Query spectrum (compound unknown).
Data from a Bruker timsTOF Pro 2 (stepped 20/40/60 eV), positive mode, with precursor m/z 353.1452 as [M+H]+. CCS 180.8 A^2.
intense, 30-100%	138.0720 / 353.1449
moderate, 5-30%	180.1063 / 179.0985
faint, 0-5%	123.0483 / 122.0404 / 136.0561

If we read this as [M+H]+, the neutral should be 353.1452 - 1.0073 = 352.1379 Da.
Of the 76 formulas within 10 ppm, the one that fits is C16H21FN4O2S (+2.8 ppm, RDBE 8).
Explaining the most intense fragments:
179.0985 C10H12FN2+, loss of C6H10N2O2S
138.0720 C8H9FN+, loss of C8H13N3O2S
The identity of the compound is CCCn1cnc(S(=O)(=O)N2CCN(c3ccc(F)cc3)CC2)c1, formula C16H21FN4O2S.
